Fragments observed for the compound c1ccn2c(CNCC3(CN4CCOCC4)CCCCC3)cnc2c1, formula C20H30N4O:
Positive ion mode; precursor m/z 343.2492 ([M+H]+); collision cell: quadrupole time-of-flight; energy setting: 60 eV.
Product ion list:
BIG PEAKS (above 30% of base peak)	131.0608
MID-SIZE PEAKS (5-30%)	119.0605 / 100.0758 / 78.0336
SMALL PEAKS (below 5%)	105.0443
CCS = 179.9
